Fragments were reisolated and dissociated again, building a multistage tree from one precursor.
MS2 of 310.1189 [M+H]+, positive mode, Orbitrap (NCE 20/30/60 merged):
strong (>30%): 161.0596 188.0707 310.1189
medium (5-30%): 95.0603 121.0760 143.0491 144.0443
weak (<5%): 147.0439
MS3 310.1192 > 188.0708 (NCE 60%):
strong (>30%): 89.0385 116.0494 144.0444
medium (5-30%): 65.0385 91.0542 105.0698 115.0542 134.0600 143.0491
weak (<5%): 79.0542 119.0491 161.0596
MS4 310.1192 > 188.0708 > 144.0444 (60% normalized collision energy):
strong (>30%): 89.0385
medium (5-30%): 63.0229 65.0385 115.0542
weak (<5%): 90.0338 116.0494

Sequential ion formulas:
C17H16N3O3+ -(C6H6N2O)-> C11H10NO2+ -(C2H4O)-> C9H6NO+
State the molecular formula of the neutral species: C17H15N3O3
Structural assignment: c12cc(C)ccc1C(=O)N(C(C)C(=O)Nc1cccnc1)C2=O
Compound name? 2-(5-methyl-1,3-dioxo-2,3-dihydro-1H-isoindol-2-yl)-N-(pyridin-3-yl)propanamide
